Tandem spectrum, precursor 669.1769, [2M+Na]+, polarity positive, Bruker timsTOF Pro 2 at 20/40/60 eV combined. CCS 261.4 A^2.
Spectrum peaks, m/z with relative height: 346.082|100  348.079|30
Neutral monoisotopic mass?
323.0924
Molecular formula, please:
C16H18ClNO4
Identify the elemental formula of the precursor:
C32H36Cl2N2NaO8+
